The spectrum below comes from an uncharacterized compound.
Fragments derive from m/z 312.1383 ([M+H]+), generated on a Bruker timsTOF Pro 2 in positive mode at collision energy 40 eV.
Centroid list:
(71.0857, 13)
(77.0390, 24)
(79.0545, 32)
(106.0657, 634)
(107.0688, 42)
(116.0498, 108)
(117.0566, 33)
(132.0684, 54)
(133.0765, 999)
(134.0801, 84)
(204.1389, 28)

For [M+H]+ the neutral molecule weighs 312.1383 - 1.0073 = 311.1310.
Mass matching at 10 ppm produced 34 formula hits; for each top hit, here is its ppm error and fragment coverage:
C12H15F2N7O +1.3 ppm, 100%
C14H21N3O3S +2.1 ppm, 100%
C16H22ClNO3 +7.1 ppm, 100%
Fragment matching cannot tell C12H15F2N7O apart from C14H21N3O3S; the correct formula is C14H21N3O3S (+2.1 ppm, RDBE 6).
Peak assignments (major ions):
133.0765 C8H9N2+, loss of C6H13NO3S
132.0684 C8H8N2+, loss of C6H14NO3S
116.0498 C8H6N+, loss of C6H16N2O3S
106.0657 C7H8N+, loss of C7H14N2O3S
79.0545 C6H7+, loss of C8H15N3O3S
Proposed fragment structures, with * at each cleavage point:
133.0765 *Nc1ccc2c(c1)N(*)CC2
132.0684 *Nc1ccc2c(c1)N(*)CC2
116.0498 *c1ccc2c(c1)N(*)CC2
Formula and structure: C14H21N3O3S; CCC(CC)C(=O)Nc1ccc2c(c1)N(S(N)(=O)=O)CC2
